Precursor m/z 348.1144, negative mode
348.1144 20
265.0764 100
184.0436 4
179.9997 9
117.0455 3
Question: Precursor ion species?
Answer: [M-H]-
Question: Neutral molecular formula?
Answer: C15H19N5O3S
Question: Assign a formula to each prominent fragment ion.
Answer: 265.0764 C11H13N4O2S-
Question: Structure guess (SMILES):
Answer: C=CCNC(=O)N1CCN(S(=O)(=O)c2c[nH]c3ncccc23)CC1
Question: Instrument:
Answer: Orbitrap ID-X
Question: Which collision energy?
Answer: 30% (normalized)
